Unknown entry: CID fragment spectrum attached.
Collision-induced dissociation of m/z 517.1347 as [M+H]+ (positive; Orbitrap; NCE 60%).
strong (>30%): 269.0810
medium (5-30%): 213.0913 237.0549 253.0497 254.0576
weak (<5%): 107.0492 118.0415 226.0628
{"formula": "C25H24O12", "smiles": "COc1ccc(-c2coc3cc(OC4OC(COC(=O)CC(=O)O)C(O)C(O)C4O)ccc3c2=O)cc1", "name": "Formononetin 7-O-glucoside-6''-O-malonate", "main_family": "Fabaceae"}
